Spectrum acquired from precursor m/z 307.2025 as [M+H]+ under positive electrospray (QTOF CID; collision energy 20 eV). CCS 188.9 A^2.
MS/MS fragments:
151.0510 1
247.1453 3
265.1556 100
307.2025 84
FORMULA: C17H26N2O3
NEUTRAL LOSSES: C3H6 (propene) to 265.1556
SMILES: CC(C)Oc1cncc(C(=O)NCC(O)C2CCCCC2)c1
